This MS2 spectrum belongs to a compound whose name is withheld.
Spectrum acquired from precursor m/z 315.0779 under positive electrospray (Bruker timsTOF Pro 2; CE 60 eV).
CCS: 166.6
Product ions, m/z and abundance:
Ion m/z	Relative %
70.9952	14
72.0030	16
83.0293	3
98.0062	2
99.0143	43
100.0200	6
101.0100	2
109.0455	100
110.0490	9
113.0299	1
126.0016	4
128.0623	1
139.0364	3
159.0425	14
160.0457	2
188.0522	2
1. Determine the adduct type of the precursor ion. [M+H]+
2. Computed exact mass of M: 314.0701
3. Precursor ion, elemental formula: C14H14F3N2OS+
4. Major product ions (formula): 159.0425 C8H6F3+, 126.0016 C5H4NOS+
5. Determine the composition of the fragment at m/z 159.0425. C8H6F3+
6. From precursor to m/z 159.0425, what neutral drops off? C6H8N2OS
7. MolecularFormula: C14H13F3N2OS
8. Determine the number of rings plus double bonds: 8
9. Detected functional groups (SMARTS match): amide; benzene ring; thiazole; trifluoromethyl
10. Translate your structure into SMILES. Cc1ncsc1C(=O)N(C)C(c1ccccc1)C(F)(F)F
